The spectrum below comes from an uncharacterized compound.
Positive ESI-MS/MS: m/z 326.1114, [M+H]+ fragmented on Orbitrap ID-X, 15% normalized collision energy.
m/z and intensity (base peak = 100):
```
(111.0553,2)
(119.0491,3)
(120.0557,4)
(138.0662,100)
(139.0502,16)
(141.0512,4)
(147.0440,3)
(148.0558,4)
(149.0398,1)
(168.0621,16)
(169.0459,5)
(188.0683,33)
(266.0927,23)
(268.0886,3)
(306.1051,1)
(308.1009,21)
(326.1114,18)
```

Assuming [M+H]+, subtracting the adduct gives 326.1114 - 1.0073 = 325.1041 Da for the neutral.
My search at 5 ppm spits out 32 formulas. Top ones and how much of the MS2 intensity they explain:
C10H20FN5O2S2 -0.4 ppm, 89%
C15H14F3N3O2 +1.0 ppm, 89%
C12H15F4N3O3 -2.6 ppm, 86%
Rather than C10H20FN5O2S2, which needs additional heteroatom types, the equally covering C15H14F3N3O2 is selected (+1.0 ppm, RDBE 9).
Annotated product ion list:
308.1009 C15H13F3N3O+, loss of water (H2O)
266.0927 C15H12N3O2+, loss of F3H3
188.0683 C9H9F3N+, loss of C6H6N2O2
168.0621 C9H8F2N+, loss of C6H7FN2O2
138.0662 C6H8N3O+, loss of C9H7F3O
Putative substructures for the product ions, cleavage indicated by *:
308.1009 *CC(NC(=O)c1cnc(C)cn1)c1ccccc1C(F)(F)F
188.0683 *CC(N*)c1ccccc1C(F)(F)F
138.0662 *NC(=O)c1cnc(C)cn1
Spectrum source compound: Cc1cnc(C(=O)NC(CO)c2ccccc2C(F)(F)F)cn1, C15H14F3N3O2.
